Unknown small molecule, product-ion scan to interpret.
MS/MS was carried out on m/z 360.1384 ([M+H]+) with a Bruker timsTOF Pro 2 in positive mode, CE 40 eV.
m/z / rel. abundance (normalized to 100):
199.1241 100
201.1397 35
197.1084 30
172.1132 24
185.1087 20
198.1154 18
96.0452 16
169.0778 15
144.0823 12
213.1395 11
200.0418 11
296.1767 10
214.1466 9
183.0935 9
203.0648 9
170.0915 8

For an [M+H]+ ion, the uncharged species has mass 360.1384 - 1.0073 = 359.1311 Da.
79 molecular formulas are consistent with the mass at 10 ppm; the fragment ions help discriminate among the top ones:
C9H23FN7O3PS +1.8 ppm, 100%
C18H21N3O3S +2.1 ppm, 100%
C10H17F4N7O3 -4.9 ppm, 97%
Result: C18H21N3O3S (+2.1 ppm, RDBE 10). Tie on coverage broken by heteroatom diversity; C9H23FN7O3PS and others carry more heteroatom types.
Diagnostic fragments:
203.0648 C11H11N2S+, loss of C7H11NO3
201.1397 C13H17N2+, loss of C5H5NO3S
199.1241 C13H15N2+, loss of C5H7NO3S
197.1084 C13H13N2+, loss of C5H9NO3S
185.1087 C12H13N2+, loss of C6H9NO3S
96.0452 C5H6NO+, loss of C13H16N2O2S
Bond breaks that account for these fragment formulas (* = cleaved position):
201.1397 *c1nccn1-c1c(CC)cccc1CC
199.1241 *c1nccn1-c1c(CC)cccc1CC
197.1084 *c1nccn1-c1c(CC)cccc1CC
96.0452 *Cc1cc(C)on1
The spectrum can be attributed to 3-({[1-(2,6-diethylphenyl)-1H-imidazol-2-yl]sulfonyl}methyl)-5-methyl-1,2-oxazole, C18H21N3O3S, CCc1cccc(CC)c1-n1ccnc1S(=O)(=O)Cc1cc(C)on1.
